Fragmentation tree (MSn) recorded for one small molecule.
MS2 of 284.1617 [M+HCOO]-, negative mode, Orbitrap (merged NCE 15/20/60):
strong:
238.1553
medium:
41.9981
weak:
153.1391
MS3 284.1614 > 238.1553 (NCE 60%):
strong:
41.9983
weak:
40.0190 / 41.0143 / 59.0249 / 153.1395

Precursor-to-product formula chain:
C13H22N3O4- -(CH2O2)-> C12H20N3O2-
Formula	C12H21N3O2
Class	Pyrimidines and pyrimidine derivatives
Smiles	CCCCCCCCNc1cc(=O)[nH]c(=O)[nH]1
